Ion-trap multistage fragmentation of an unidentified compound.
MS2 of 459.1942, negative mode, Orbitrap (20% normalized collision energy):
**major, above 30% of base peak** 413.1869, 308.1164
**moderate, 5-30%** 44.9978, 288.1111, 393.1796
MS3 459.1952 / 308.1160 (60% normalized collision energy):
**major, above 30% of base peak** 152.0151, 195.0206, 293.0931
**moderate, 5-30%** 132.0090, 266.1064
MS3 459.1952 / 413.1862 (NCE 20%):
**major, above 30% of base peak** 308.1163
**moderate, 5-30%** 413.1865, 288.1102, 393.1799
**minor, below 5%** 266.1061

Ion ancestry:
C24H28FN2O6-, minus CH2O2 gives C23H26FN2O4-
Q: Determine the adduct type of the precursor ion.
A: [M+HCOO]-
Q: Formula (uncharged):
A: C23H27FN2O4
Q: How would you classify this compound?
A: Benzenoids > Benzene and substituted derivatives > Benzoic acids and derivatives
Q: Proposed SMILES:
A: C1(NC(=O)c2cc(F)c(NC(C)=O)c(OC(C)c3ccccc3)c2)CCC(O)CC1
